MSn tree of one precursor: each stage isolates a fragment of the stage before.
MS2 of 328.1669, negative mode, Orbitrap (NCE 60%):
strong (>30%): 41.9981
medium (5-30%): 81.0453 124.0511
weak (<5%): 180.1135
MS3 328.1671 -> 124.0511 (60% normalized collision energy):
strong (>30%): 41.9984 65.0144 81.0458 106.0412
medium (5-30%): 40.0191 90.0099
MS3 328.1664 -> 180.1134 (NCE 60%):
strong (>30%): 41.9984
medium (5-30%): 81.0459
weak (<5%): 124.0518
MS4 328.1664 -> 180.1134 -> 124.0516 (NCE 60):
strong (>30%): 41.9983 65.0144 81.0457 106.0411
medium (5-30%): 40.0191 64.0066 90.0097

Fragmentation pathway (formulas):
C18H22N3O3- -(C13H16O2)-> C5H6N3O-
C18H22N3O3- -(C9H8O2)-> C9H14N3O- -(C4H8)-> C5H6N3O-
Adduct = [M-H]-
Formula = C18H23N3O3
Smiles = c1(C(=O)NCC(C(=O)O)c2ccccc2)cnn(C(C)(C)C)c1C
